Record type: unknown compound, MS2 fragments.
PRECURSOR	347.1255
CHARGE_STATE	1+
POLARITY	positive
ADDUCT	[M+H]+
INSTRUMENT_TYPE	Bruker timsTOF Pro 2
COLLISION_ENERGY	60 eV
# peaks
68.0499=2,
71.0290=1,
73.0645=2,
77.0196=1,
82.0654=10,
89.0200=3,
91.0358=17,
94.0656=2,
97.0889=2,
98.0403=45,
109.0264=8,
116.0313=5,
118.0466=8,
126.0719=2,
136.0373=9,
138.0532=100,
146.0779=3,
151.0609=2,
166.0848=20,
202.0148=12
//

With [M+H]+ as the ion type, we get M = 347.1255 - 1.0073 = 346.1182.
Mass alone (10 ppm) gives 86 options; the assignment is C12H21F3N2O4S, error +2.3 ppm, RDBE 2.
Peak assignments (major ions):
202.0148 C5H7F3NO2S+, loss of C7H15NO2
166.0848 C7H11F3N+, loss of C5H11NO4S
138.0532 C5H7F3N+, loss of C7H15NO4S
91.0358 C4H5F2+, loss of C8H17FN2O4S
82.0654 C5H8N+, loss of C7H14F3NO4S
Candidate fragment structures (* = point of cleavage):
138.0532 *C1CN(*)CC1C(F)(F)F
The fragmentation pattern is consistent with CC(C)C(O)C(=O)N1CC(C(F)(F)F)C(S(=O)(=O)N(C)C)C1, formula C12H21F3N2O4S.
